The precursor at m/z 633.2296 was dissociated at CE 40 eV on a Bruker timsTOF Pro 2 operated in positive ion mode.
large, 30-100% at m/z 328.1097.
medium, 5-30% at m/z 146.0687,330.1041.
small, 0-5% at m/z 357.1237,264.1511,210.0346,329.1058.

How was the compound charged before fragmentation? [2M+Na]+
Mass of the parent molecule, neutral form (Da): 305.1198
Which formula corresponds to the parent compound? C15H19N3O2S
Annotate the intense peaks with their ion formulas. 146.0687 C6H9N3Na+
Substructures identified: sulfone, benzene ring
Connectivity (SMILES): Cc1ccc(CS(=O)(=O)Cc2nc(C3CC3)n[nH]2)cc1C
